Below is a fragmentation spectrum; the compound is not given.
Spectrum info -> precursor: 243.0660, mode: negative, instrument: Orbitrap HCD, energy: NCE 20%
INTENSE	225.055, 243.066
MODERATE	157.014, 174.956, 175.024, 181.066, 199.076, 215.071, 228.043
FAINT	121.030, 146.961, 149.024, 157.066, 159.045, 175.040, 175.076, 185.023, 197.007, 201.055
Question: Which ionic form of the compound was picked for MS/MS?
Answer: [M-H]-
Question: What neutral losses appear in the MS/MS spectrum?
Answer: H2O (water) to 225.055
Question: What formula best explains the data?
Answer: C14H12O4
Question: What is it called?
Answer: Gnetol
Question: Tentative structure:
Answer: Oc1cc(O)cc(C=Cc2c(O)cccc2O)c1
